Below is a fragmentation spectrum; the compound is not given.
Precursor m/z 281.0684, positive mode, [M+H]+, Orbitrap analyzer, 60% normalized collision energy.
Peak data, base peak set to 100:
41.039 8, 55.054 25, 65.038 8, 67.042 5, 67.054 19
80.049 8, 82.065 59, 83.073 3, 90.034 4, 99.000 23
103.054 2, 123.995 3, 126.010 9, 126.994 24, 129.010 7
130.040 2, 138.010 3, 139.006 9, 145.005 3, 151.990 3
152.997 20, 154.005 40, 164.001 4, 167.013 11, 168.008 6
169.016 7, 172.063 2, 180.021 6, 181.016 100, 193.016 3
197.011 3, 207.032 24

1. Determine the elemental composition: C13H13ClN2O3
2. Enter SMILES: O=C(O)C1CCN(c2noc3ccc(Cl)cc23)CC1
